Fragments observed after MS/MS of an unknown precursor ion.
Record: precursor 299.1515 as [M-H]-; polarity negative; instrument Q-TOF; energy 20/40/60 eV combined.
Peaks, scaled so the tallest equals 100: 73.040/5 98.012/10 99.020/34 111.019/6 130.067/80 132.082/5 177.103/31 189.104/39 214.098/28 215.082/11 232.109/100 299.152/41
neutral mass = 300.1586
precursor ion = C16H19N4O2-
fragments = 189.104 C11H13N2O-, 177.103 C10H13N2O-, 130.067 C9H8N-, 111.019 C4H3N2O2-, 73.040 C2H5N2O-
formula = C16H20N4O2
rdbe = 9
groups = amide, aniline nitrogen, benzene ring
smiles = Cc1cccc(C)c1NCC(=O)NCc1nc(C2CC2)no1
